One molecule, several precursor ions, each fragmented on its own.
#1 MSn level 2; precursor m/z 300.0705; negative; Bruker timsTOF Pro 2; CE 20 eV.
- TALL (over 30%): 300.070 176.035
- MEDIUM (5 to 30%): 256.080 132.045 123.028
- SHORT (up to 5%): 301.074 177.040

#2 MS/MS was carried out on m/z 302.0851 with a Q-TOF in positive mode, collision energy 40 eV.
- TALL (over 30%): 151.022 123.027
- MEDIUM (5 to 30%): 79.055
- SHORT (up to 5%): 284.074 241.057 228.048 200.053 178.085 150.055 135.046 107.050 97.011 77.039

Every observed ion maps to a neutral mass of 301.0778 from 300.0705 as [M-H]-, 301.0778 from 302.0851 as [M+H]+.
{"formula": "C16H15NO3S", "fragments": "from the [M+H]+ precursor, 228.048 C13H10NOS+, 151.022 C8H7OS+, 123.027 C7H7S+, 97.011 C5H5S+, 79.055 C6H7+", "name": "3-(3-cyclopropylthiophene-2-amido)-4-methylbenzoic acid", "smiles": "Cc1ccc(C(=O)O)cc1NC(=O)c1sccc1C1CC1"}
